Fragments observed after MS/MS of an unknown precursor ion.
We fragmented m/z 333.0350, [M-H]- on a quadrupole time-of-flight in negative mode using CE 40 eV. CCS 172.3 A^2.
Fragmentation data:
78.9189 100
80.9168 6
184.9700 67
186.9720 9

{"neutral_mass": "334.0429", "precursor_ion": "C14H14BrN4O-", "fragments": "184.9700 C6H6BrN2-, 78.9189 Br-", "diagnostic_ions": "78.9189 = bromide", "formula": "C14H15BrN4O", "rdbe": "9", "groups": "urea, pyridine, aryl bromide", "smiles": "Cc1nc(NC(=O)NCCc2cccnc2)ccc1Br"}
